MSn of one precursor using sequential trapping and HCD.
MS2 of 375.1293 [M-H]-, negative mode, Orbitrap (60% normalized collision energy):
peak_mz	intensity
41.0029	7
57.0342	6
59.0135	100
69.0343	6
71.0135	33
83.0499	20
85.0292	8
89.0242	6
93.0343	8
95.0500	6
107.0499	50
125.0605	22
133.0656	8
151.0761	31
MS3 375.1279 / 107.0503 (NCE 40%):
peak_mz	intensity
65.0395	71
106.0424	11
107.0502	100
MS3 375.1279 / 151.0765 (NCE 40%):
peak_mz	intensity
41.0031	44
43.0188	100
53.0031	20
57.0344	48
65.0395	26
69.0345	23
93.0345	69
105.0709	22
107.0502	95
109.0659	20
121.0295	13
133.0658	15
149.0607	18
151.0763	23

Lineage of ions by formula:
C16H23O10-, minus C9H16O9 gives C7H7O-
C16H23O10-, minus C7H12O8 gives C9H11O2-
Question: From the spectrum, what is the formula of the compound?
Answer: C16H24O10
Question: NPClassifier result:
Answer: Terpenoids; Monoterpenoids; Iridoids monoterpenoids
Question: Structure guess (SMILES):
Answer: CC1(O)CCC2C(C(=O)O)=COC(OC3OC(CO)C(O)C(O)C3O)C21
Question: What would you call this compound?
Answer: Mussaenosidic acid
